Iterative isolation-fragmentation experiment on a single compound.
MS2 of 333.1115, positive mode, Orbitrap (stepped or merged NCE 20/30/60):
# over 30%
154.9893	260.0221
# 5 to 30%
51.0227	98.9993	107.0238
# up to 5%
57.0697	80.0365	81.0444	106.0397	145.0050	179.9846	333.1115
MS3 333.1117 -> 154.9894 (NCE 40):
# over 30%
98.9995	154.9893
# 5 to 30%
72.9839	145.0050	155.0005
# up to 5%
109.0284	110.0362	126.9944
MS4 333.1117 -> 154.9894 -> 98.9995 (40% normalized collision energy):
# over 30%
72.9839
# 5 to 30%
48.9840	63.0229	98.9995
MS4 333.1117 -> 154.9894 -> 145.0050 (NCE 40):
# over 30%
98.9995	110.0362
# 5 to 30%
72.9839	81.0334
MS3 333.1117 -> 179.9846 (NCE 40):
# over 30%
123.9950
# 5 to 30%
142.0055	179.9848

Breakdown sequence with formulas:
C16H18ClN4O2+ -(C8H15N3)-> C8H3ClNO2+
{"adduct": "[M+H]+", "formula": "C16H17ClN4O2", "smiles": "CC(C)CNC(=O)c1ccc(NC(=O)c2ccnnc2)cc1Cl"}
